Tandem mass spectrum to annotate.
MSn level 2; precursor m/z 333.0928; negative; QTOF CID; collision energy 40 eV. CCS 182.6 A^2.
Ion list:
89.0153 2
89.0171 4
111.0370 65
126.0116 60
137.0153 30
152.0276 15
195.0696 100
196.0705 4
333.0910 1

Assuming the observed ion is [M-H]-, M is 333.0928 + 1.0073 = 334.1001 Da.
Mass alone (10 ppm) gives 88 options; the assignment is C16H16ClFN4O, error +1.2 ppm, RDBE 10.
Which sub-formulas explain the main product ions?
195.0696 C10H12ClN2-, loss of C6H3FN2O
152.0276 C8H7ClN-, loss of C8H8FN3O
137.0153 C6H2FN2O-, loss of C10H13ClN2
126.0116 C6H5ClN-, loss of C10H10FN3O
111.0370 C5H4FN2-, loss of C11H11ClN2O
These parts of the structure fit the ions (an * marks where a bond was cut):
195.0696 *N1CCN(c2cccc(Cl)c2)CC1
137.0153 *C(=O)Nc1ccncc1F
126.0116 *N(*)c1cccc(Cl)c1
111.0370 *Nc1ccncc1F
It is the C16H16ClFN4O compound drawn as O=C(Nc1ccncc1F)N1CCN(c2cccc(Cl)c2)CC1.
